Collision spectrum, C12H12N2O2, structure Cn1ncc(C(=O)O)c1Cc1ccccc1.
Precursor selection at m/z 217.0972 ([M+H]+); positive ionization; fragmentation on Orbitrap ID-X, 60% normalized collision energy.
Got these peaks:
65.0384; 83
91.0540; 999 "C7H7+"
95.0602; 50 "C5H7N2+"
